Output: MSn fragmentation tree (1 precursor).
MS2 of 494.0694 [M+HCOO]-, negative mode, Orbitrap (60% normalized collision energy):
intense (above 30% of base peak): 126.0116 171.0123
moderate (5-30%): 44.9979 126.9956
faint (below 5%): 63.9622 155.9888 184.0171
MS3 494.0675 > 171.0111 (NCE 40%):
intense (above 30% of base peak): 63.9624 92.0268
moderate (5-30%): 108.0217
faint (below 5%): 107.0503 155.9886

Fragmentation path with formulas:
C22H21ClNO8S- -(C15H14ClNO5)-> C7H7O3S-
1. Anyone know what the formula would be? C21H20ClNO6S
2. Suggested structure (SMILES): COc1ccc(S(=O)(=O)C(CNC(=O)COc2ccc(Cl)cc2)c2ccco2)cc1
